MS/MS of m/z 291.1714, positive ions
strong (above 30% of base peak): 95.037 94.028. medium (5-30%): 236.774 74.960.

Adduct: [M+H]+
Formulas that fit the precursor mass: C15H27ClO3 (-2.6 ppm), C16H22N2O3 (+3.7 ppm), C11H23ClN6O (+6.7 ppm); 16 CHNOPSFCl formulas within 10 ppm
Elemental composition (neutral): C16H22N2O3
Exercise: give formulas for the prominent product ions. 95.037 C5H5NO+; 94.028 C5H4NO+
Double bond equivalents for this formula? 7
Canonical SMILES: CC1(C)CN(C(=O)c2cc[nH]c(=O)c2)CC2(CCCC2)O1
MS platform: Bruker timsTOF Pro 2
Which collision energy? 60 eV
CCS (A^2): 168.7
